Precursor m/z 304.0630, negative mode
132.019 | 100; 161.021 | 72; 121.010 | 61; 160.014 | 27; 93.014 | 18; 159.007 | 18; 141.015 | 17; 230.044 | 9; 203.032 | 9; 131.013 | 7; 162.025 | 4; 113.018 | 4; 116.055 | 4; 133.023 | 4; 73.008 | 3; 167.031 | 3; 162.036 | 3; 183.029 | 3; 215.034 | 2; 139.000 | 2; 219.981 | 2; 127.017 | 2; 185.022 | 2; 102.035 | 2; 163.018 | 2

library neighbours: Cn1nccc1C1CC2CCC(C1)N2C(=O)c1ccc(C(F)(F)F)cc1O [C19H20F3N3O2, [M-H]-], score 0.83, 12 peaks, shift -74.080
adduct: [M-H]-
neutral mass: 305.0697
formula: C13H14F3NO2S
fragments: 161.021 C7H4F3O-, 160.014 C7H3F3O-, 159.007 C7H2F3O-, 132.019 C6H3F3-, 121.010 C7H2FO-
groups: amide; phenol; thioether; benzene ring; trifluoromethyl
name: 2-(1,4-thiazepane-4-carbonyl)-6-(trifluoromethyl)phenol
smiles: O=C(c1cccc(C(F)(F)F)c1O)N1CCCSCC1
instrument: Bruker timsTOF Pro 2
collision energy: 60 eV
ccs: 169.6
